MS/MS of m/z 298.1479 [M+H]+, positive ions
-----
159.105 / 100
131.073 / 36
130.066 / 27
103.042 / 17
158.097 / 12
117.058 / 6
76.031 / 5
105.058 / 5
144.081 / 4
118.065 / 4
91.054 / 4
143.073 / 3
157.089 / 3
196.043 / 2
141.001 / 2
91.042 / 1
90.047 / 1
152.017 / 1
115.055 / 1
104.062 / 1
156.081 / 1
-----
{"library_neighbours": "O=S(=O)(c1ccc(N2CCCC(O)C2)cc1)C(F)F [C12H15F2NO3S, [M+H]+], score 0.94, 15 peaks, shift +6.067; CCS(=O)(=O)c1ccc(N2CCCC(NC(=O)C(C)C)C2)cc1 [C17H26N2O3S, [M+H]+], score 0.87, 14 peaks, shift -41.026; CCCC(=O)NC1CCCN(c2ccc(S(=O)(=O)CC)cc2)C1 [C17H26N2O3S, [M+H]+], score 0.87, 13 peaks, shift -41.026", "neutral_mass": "297.1399", "candidate_formulas": "C15H23NO3S (+2.6 ppm), C13H20FN5S (-5.8 ppm), C11H23NO8 (-5.9 ppm), C8H20FN7O2S (+7.7 ppm); 19 CHNOPSFCl formulas within 10 ppm", "formula": "C15H23NO3S", "rdbe": "5", "smiles": "CCOC1CCCN(c2ccc(S(=O)(=O)CC)cc2)C1", "instrument": "Bruker timsTOF Pro 2", "collision_energy": "60 eV", "ccs": "174.4"}
